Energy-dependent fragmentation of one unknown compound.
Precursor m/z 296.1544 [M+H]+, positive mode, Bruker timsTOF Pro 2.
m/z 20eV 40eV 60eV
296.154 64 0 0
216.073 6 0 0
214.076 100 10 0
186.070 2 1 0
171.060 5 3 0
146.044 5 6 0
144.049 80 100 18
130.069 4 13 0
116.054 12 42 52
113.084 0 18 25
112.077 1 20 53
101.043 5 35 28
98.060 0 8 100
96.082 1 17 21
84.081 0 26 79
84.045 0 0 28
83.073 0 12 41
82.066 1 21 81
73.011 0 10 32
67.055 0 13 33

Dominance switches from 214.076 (C7H12N5OS+) to 98.060 (C5H8NO+) across the collision energy range.
Fragment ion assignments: 214.076 C7H12N5OS+, 144.049 C6H10NOS+, 116.054 C5H10NS+, 112.077 C6H10NO+, 101.043 C5H9S+, 98.060 C5H8NO+, 96.082 C6H10N+, 84.081 C5H10N+
Predicted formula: C13H21N5OS
Structure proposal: O=C1NCCCCC1Sc1nnnn1C1CCCCC1
Name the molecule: 3-[(1-cyclohexyl-1H-1,2,3,4-tetrazol-5-yl)sulfanyl]azepan-2-one
